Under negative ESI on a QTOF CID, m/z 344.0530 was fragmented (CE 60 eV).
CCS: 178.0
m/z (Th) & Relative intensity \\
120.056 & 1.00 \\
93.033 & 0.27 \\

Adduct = [M-H]-
Formula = C13H11ClF3N5O
Rdbe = 9
Smiles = O=C(NC1(c2nnc[nH]2)CCC1)c1ncc(C(F)(F)F)cc1Cl
Name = 3-chloro-N-[1-(4H-1,2,4-triazol-3-yl)cyclobutyl]-5-(trifluoromethyl)pyridine-2-carboxamide
